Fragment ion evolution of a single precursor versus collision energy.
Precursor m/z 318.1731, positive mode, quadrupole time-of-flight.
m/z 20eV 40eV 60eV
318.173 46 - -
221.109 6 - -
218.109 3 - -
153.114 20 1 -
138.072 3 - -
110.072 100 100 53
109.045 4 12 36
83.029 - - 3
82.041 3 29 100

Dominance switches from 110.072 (C5H8N3+) to 82.041 (C3H4N3+) across the collision energy range.
1. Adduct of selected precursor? [M+H]+
2. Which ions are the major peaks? 153.114 C7H13N4+, 110.072 C5H8N3+, 109.045 C7H6F+, 82.041 C3H4N3+
3. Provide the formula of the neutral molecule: C16H20FN5O
4. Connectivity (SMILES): N1(Cc2ccc(F)cc2)CCC(NCc2cnn(CC)n2)C1=O
